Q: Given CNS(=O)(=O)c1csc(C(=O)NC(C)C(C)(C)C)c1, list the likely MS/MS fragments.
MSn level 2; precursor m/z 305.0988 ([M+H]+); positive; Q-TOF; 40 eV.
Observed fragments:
major: m/z 203.979 [C6H6NO3S2+] 189.963 [C5H4NO3S2+] 146.957 [C4H3O2S2+] 82.995 [C4H3S+] 126.001 [C5H4NOS+] 221.006 [C6H9N2O3S2+]
moderate: m/z 174.953 [C5H3O3S2+] 205.975 110.990 [C5H3OS+] 126.985 141.996 98.990 128.016 [C5H6NOS+] 93.996 [CH4NO2S+] 68.050 191.959
Ion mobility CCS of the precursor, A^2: 174.9
